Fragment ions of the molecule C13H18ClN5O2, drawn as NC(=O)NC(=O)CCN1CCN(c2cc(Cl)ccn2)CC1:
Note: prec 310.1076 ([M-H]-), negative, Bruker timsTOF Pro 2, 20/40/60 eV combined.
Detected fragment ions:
(196.0644 100%)
(310.1085 94%)
(267.1022 34%)
(127.0059 23%)
(91.0297 2%)
CCS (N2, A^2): 180.9
